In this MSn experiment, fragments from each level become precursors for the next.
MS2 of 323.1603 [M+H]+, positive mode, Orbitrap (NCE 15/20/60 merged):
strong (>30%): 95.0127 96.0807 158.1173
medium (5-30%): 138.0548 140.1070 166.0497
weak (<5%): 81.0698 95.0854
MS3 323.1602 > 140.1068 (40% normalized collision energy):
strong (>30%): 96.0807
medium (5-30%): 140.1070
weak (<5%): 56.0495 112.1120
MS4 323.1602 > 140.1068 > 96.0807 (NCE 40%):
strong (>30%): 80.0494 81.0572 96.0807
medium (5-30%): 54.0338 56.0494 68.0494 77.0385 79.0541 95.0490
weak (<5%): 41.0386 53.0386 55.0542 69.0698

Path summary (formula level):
C16H23N2O5+ -(C8H9NO4)-> C8H14NO+ -(C2H4O)-> C6H10N+
What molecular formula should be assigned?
C16H22N2O5
Any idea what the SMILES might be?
CC(NC(=O)c1ccco1)C(=O)N1CCCC(CCC(=O)O)C1
